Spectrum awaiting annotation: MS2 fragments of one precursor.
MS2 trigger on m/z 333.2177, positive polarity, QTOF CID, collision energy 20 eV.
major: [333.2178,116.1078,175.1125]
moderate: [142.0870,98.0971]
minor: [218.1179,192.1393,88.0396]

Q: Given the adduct [M+H]+, what is the neutral mass? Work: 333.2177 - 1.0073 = 332.2104 Da.
The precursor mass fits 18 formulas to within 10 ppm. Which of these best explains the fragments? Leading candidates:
C19H28N2O3 +1.3 ppm, 100%
C13H29N6O2P +4.4 ppm, 66%
C12H25FN8O2 +5.9 ppm, 66%
C15H24N8O +9.4 ppm, 85%
Evidence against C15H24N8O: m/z 142.0870 is matched only by C7H12NO2+ from C19H28N2O3.
Best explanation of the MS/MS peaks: C19H28N2O3 (+1.3 ppm, RDBE 7).
Assigned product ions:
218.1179 C13H16NO2+, loss of C6H13NO
175.1125 C12H15O+, loss of C7H14N2O2
142.0870 C7H12NO2+, loss of C12H17NO
116.1078 C6H14NO+, loss of C13H15NO2
98.0971 C6H12N+, loss of C13H17NO3
Fragment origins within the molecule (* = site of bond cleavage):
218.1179 *C(=O)NCC1CCCc2cc(OC)ccc21
175.1125 *CC1CCCc2cc(OC)ccc21
142.0870 *C(=O)N1CCCC(CO)C1
116.1078 *N1CCCC(CO)C1
Solution: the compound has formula C19H28N2O3 and SMILES C1CCN(C(=O)NCC2CCCc3cc(OC)ccc32)CC1CO.
